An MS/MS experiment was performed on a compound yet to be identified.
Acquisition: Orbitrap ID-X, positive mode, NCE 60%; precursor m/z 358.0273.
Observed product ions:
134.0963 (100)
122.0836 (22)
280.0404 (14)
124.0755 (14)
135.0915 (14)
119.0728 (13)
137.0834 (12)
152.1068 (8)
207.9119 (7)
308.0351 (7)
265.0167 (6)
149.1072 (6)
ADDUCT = [M+H]+
NEUTRAL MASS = 357.0202
PRECURSOR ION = C15H15Cl3N3O+
FRAGMENTS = 280.0404 C13H12Cl2N3+, 207.9119 C6HCl3NO+, 135.0915 C8H11N2+, 134.0963 C9H12N+, 119.0728 C8H9N+
FORMULA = C15H14Cl3N3O
RDBE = 9
GROUPS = amide, pyridine, aryl chloride
SMILES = C(C)(C)c1nccc(C)c1NC(=O)c1cc(Cl)c(Cl)nc1Cl
